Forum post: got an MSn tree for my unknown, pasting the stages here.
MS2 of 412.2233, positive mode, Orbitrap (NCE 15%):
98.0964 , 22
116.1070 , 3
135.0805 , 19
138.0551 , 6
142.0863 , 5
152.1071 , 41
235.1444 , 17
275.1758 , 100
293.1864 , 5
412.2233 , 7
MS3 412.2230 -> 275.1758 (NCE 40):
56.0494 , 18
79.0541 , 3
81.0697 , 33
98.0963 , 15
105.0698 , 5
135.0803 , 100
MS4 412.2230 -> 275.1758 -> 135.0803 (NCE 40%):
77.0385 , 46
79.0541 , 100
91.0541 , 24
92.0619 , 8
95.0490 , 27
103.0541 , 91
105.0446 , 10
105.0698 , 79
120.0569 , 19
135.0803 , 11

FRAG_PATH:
C23H30N3O4+ -(C7H7NO2)-> C16H23N2O2+ -(C7H12N2O)-> C9H11O+
Ionized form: [M+H]+. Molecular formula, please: C23H29N3O4. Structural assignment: COc1ccc(CCNC(=O)NC2CCCC(OC(=O)Nc3ccccc3)C2)cc1.
